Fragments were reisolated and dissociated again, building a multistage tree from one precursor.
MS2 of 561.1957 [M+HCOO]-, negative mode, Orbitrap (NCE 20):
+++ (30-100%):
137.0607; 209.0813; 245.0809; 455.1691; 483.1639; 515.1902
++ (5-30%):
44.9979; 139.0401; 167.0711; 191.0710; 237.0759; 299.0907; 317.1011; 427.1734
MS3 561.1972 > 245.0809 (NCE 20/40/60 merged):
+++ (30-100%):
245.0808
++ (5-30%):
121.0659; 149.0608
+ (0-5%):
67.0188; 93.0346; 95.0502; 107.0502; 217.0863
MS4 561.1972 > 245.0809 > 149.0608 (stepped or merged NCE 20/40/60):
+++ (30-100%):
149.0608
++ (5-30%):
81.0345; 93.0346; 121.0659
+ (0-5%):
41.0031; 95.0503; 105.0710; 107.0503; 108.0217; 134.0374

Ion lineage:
C28H33O12- -(C14H20O8)-> C14H13O4- -(C5H4O2)-> C9H9O2-
- Composition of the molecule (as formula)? C27H32O10
- Into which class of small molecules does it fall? Lipids and lipid-like molecules > Fatty Acyls > Eicosanoids
- Structural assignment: COC(=O)C(O)C1C2(C)CC3(O)C(C(=O)C2O)C24OC25CC(=O)OC(c2ccoc2)C5(C)CCC4C13C
